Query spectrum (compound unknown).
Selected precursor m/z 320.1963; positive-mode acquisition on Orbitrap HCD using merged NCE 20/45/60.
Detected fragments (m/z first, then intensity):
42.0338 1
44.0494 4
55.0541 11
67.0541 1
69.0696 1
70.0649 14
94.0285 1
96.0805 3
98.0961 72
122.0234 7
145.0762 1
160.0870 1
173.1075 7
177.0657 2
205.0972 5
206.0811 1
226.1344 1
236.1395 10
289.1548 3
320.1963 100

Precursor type [M+H]+; M(neutral) = 320.1963 - 1.0073 = 319.1890 Da.
With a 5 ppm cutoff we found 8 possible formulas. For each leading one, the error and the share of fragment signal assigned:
C12H26ClN7O +0.9 ppm, 92%
C17H25N3O3 -1.8 ppm, 99%
C10H22FN9O2 +3.1 ppm, 89%
C10H25N9OS -3.9 ppm, 88%
Highest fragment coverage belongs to C17H25N3O3, which deviates by -1.8 ppm and has RDBE 7.
Main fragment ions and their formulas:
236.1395 C12H18N3O2+, loss of C5H8O
173.1075 C11H13N2+, loss of C6H13NO3
98.0961 C6H12N+, loss of C11H14N2O3
70.0649 C4H8N+, loss of C13H18N2O3
55.0541 C4H7+, loss of C13H19N3O3
These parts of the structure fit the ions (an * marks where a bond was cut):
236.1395 *Oc1cc(C(=O)NC2CCN(C)CC2)ccn1
98.0961 *C1CCN(C)CC1
Final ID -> CN1CCC(NC(=O)c2ccnc(OC3CCOCC3)c2)CC1 | C17H25N3O3
